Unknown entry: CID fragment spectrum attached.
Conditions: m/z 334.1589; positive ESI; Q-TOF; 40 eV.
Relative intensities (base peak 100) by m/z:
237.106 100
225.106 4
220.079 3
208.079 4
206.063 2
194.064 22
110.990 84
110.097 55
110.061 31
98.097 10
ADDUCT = [M+H]+
NEUTRAL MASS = 333.1511
PRECURSOR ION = C17H24N3O2S+
FRAGMENTS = 237.106 C12H17N2OS+, 225.106 C11H17N2OS+, 208.079 C11H14NOS+, 194.064 C10H12NOS+, 110.990 C5H3OS+, 110.097 C7H12N+, 110.061 C6H8NO+, 98.097 C6H12N+
FORMULA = C17H23N3O2S
RDBE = 8
GROUPS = amide; tertiary amine; piperidine; thiophene
SMILES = Cc1nc(CN2CCC(CNC(=O)c3cccs3)CC2)oc1C
